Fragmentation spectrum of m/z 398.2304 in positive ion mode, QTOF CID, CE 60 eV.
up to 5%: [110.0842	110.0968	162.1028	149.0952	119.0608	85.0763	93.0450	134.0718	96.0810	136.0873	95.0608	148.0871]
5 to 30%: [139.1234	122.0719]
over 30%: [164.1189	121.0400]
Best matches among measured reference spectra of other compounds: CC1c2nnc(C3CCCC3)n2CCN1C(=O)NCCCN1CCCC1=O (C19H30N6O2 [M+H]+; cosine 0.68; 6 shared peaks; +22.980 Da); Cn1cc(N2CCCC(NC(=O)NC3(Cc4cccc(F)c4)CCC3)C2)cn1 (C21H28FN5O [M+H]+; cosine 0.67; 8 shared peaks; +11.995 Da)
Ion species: [M+H]+
Formula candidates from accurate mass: C20H27N7O2 (+1.3 ppm), C25H29F2NO (+3.5 ppm), C22H36ClNOS (+6.3 ppm); 50 CHNOPSFCl formulas within 10 ppm
What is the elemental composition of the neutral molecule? C20H27N7O2
Rings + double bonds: 11
Q: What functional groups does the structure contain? lactam, tertiary amine, urea, pyridine, piperazine, pyrazole
Structure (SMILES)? C1CN(C(=O)Nc2ccncc2)CCN1C1CCCN(c2cc(C)nn2C)C1=O
What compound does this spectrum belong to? 4-[1-(1,3-dimethyl-1H-pyrazol-5-yl)-2-oxopiperidin-3-yl]-N-(pyridin-4-yl)piperazine-1-carboxamide
